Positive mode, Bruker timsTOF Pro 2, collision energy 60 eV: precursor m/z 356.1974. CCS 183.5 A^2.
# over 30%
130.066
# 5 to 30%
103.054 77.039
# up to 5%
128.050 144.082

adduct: [M+H]+
candidate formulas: C20H25N3O3 (+1.5 ppm), C18H27F2N3S (+2.1 ppm), C12H29N5O5S (+3.3 ppm), C14H26N7O2P (+4.4 ppm); 45 CHNOPSFCl formulas within 10 ppm
formula: C20H25N3O3
fragments: 130.066 C9H8N+; 128.050 C9H6N+; 77.039 C6H5+
name: 2-(1H-indol-1-yl)-1-[3-(morpholine-4-carbonyl)piperidin-1-yl]ethan-1-one
smiles: N1(C(=O)Cn2ccc3ccccc32)CCCC(C(=O)N2CCOCC2)C1
